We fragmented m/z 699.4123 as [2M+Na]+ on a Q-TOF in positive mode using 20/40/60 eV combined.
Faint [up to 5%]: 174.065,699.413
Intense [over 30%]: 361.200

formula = C20H26N4O
fragments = 361.200 C20H26N4NaO+, 174.065 C7H9N3NaO+
smiles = Cc1cc(C)cc(C2=CCN(C(=O)Nc3ccn(C(C)C)n3)CC2)c1
